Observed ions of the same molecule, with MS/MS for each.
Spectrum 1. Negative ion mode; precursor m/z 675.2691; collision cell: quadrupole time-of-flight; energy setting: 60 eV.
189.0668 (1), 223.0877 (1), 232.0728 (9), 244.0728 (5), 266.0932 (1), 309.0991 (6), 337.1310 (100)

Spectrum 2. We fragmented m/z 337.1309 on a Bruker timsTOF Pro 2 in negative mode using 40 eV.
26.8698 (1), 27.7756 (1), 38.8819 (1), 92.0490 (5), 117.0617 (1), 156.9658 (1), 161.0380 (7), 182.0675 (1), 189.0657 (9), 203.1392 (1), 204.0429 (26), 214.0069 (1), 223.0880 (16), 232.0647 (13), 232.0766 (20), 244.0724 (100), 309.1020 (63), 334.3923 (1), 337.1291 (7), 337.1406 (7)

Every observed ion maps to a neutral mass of 338.1382 from 675.2691 as [2M-H]-, 338.1382 from 337.1309 as [M-H]-.
Give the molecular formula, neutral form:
C18H18N4O3
Assign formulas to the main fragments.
from the [M-H]- precursor, 244.0724 C12H10N3O3-; 189.0657 C10H9N2O2-; 92.0490 C6H6N-
Enter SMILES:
c12ccc(C(=O)NCCc3ccncc3)cc1[nH]c(=O)n(CC)c2=O
